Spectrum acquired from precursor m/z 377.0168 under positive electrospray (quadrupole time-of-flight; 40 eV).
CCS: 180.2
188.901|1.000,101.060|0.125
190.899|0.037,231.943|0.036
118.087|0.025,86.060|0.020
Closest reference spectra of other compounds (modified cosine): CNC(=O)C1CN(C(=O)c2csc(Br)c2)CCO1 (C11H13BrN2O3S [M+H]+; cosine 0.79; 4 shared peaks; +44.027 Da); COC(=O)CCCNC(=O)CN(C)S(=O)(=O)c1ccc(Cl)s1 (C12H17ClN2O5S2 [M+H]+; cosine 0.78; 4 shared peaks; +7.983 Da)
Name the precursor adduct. [M+H]+
Which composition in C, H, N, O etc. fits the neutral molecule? C13H17BrN2O4S
Fragment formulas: 231.943 C7H7BrNOS+, 188.901 C5H2BrOS+, 101.060 C5H9O2+
Identify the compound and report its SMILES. COC(=O)CCCNC(=O)C(C)NC(=O)c1ccc(Br)s1
